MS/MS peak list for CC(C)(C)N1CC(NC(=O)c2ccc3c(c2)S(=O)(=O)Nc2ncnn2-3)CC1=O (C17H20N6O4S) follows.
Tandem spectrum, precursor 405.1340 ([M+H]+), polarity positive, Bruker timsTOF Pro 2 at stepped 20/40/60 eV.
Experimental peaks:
84.0448 100 C4H6NO+
130.0409 3
132.0565 2
140.1076 3 C8H14NO+
147.0671 3
157.0519 2
175.0628 3
202.0737 3 C9H8N5O+
249.0086 26 C9H5N4O3S+
266.0349 51
349.0719 98 C13H13N6O4S+
405.1356 18 C17H21N6O4S+
